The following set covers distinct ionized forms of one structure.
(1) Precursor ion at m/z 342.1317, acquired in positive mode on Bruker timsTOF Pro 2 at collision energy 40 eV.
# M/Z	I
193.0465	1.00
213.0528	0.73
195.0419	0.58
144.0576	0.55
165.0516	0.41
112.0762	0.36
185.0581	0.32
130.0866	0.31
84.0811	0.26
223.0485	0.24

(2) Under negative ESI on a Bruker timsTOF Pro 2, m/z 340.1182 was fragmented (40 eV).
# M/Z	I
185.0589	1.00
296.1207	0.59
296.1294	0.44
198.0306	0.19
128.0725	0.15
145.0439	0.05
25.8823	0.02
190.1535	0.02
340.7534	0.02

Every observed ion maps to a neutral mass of 341.1244 from 342.1317 as [M+H]+, 341.1255 from 340.1182 as [M-H]-.
Question: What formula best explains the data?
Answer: C17H18F3NO3
Question: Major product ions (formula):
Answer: from the [M+H]+ precursor, 213.0528 C11H8F3O+, 195.0419 C11H6F3+, 193.0465 C11H7F2O+, 165.0516 C10H7F2+, 112.0762 C6H10NO+
Question: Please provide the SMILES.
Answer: O=C(O)C1CCCN(C(=O)C2CC2c2cccc(C(F)(F)F)c2)C1
